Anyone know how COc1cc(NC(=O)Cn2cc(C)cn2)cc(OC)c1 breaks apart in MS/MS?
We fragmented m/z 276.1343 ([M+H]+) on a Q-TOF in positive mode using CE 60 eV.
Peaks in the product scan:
# big peaks [>30%]
95.0609 [C5H7N2+]
# mid-size peaks [5-30%]
68.0501, 77.0391 [C6H5+], 78.0344 [C5H4N+], 79.0548 [C6H7+], 80.0501 [C5H6N+], 92.0503 [C6H6N+], 93.0578 [C6H7N+], 94.0657 [C6H8N+], 121.0528 [C7H7NO+], 123.0677 [C7H9NO+], 136.0765 [C8H10NO+]
